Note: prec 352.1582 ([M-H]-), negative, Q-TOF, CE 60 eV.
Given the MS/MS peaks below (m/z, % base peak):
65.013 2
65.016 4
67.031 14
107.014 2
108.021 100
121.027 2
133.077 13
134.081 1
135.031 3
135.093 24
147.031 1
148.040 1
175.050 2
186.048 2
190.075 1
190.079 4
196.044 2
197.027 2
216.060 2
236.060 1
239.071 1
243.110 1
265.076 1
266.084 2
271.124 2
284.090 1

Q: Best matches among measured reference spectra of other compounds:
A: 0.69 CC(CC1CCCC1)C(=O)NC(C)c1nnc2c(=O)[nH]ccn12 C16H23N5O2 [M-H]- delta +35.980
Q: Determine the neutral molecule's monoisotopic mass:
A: 353.1652
Q: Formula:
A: C19H20FN5O
Q: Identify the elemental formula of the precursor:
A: C19H19FN5O-
Q: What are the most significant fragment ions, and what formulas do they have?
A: 133.077 C8H9N2-; 108.021 C4H2N3O-; 67.031 C3H3N2-
Q: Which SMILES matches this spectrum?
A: O=C(Nc1ccnn1Cc1ccc(F)cc1)c1ccn(C2CCCC2)n1
